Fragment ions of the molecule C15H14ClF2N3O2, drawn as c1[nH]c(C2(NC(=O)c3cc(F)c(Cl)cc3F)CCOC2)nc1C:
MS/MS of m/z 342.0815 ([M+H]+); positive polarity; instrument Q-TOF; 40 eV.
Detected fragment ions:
m/z;intensité;attribution
192.0032;4.8;C7H5ClF2NO+
174.9770;16.2;C7H2ClF2O+
151.0874;100.0;
133.0770;7.9;
123.0925;61.4;
123.0560;33.8;
122.0846;11.6;
121.0771;11.2;
109.0769;15.0;
95.0610;7.0;
CCS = 175.9
